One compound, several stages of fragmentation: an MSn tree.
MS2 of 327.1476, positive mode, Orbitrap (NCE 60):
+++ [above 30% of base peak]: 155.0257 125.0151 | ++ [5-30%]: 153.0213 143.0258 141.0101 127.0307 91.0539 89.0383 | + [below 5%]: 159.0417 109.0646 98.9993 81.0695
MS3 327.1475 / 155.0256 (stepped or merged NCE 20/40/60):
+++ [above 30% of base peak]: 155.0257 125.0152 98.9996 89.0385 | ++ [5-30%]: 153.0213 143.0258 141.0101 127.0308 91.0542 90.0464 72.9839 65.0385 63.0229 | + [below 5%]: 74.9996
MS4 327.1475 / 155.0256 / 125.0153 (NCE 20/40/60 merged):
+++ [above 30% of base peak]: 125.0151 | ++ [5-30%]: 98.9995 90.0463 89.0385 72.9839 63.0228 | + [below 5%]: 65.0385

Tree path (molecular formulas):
C16H24ClN2O3+, minus C8H16N2O2 gives C8H8ClO+, minus CH2O gives C7H6Cl+
Question: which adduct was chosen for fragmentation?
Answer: [M+H]+
Question: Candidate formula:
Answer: C16H23ClN2O3
Question: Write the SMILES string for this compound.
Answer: COc1ccc(Cl)cc1CN(C)C(=O)NC1CCCOCC1
